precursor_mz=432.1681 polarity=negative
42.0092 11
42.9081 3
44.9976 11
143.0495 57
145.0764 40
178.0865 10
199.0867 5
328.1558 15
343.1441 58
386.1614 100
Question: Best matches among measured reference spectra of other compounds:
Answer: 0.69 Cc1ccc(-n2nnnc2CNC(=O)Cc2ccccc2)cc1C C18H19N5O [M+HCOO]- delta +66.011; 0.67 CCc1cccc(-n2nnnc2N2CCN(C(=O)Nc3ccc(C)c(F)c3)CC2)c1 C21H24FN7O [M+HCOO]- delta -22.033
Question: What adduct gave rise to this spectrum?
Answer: [M+HCOO]-
Question: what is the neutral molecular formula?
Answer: C22H21N5O2
Question: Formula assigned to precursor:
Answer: C23H22N5O4-
Question: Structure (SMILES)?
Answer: Cc1ccc(-n2nnnc2CNC(=O)COc2ccc3ccccc3c2)cc1C
Question: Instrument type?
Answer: Orbitrap ID-X
Question: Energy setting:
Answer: NCE 20%
